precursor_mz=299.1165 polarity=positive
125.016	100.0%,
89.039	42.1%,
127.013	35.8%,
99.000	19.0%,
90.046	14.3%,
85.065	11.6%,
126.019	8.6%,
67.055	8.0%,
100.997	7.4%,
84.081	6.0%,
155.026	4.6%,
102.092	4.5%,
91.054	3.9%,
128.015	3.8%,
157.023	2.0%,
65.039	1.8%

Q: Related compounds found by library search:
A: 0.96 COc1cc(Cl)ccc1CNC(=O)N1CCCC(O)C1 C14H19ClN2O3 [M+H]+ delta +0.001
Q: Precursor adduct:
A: [M+H]+
Q: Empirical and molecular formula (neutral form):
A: C14H19ClN2O3
Q: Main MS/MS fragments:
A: 125.016 C7H6Cl+; 99.000 C5H4Cl+; 90.046 C7H6+; 89.039 C7H5+; 85.065 C5H9O+
Q: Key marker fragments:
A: 125.016 = chlorobenzyl
Q: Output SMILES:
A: COc1cc(Cl)ccc1CNC(=O)NCC1CCCO1
Q: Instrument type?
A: Bruker timsTOF Pro 2
Q: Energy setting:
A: 60 eV
Q: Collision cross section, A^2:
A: 168.1
